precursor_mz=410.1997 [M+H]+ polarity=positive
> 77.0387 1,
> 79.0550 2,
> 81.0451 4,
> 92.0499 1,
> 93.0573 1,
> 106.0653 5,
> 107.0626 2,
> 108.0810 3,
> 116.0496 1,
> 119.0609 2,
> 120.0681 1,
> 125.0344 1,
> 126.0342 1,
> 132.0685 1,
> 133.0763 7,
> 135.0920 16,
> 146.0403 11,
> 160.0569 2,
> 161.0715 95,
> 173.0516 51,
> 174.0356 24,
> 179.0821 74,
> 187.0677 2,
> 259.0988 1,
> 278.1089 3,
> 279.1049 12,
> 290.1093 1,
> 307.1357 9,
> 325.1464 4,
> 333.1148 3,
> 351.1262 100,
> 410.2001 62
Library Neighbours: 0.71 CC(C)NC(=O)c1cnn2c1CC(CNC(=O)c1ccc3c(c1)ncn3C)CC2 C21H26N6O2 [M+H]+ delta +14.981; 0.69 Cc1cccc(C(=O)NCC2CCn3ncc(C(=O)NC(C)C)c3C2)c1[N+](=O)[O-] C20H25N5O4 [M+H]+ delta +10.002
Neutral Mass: 409.1914
Formula: C22H24FN5O2
Smiles: N(CC1CCn2ncc(C(=O)NC(C)C)c2C1)C(=O)c1cc(F)cc2cccnc12
Instrument: Bruker timsTOF Pro 2
Collision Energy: stepped 20/40/60 eV
Ccs: 195.6
